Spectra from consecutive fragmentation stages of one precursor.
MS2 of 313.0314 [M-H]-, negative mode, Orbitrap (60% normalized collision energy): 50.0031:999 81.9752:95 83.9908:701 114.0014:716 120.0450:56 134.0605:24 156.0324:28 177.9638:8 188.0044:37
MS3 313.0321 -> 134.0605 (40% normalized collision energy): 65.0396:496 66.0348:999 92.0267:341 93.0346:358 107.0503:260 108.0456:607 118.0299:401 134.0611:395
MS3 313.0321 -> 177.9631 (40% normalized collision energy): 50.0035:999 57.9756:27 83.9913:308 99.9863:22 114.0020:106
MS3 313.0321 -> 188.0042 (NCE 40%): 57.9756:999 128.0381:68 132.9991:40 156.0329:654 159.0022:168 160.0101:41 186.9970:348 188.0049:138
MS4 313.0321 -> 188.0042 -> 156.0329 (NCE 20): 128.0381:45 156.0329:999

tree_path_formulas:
C12H13N2O4S2- -(C4H5NO3S2)-> C8H8NO-
C12H13N2O4S2- -(C8H9NO)-> C4H4NO3S2-
{"formula": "C12H14N2O4S2", "smiles": "CCN(c1cccc(O)c1)S(=O)(=O)c1csnc1OC"}
